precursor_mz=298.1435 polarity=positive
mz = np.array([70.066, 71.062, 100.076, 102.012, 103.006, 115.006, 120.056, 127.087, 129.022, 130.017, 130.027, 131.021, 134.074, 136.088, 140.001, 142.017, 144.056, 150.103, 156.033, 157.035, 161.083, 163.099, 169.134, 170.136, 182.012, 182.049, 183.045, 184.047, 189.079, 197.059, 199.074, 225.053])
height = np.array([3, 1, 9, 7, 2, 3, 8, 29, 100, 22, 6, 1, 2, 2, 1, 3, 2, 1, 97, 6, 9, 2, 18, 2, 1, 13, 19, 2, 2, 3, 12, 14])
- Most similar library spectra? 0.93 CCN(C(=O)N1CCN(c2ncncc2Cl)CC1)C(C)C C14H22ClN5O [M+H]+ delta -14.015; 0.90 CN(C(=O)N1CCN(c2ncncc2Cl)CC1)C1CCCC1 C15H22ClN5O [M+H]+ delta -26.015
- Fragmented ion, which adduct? [M+H]+
- Neutral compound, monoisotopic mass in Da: 297.1356
- Provide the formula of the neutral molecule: C13H20ClN5O
- Major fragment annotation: 156.033 C6H7ClN3+; 130.017 C4H5ClN3+; 127.087 C6H11N2O+
- Determine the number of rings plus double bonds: 6
- Functional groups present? urea, piperazine, pyrimidine, aryl chloride
- Give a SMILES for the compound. CC(C)N(C)C(=O)N1CCN(c2ncncc2Cl)CC1
- MS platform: Bruker timsTOF Pro 2
- Collision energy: 40 eV
- Collision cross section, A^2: 168.2
